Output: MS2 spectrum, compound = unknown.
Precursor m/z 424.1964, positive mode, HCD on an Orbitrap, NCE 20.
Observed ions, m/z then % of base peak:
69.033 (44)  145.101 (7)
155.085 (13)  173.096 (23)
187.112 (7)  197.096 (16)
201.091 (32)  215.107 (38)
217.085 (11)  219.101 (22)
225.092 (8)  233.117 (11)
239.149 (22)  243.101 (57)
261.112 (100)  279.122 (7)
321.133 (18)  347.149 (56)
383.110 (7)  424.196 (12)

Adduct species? [M+NH4]+. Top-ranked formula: C21H26O8. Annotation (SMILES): C=C(C)C(=O)OC1C2C(=C)C(=O)OC2CC(C)C=CC(=O)C(C)(O)C1OC(C)=O.
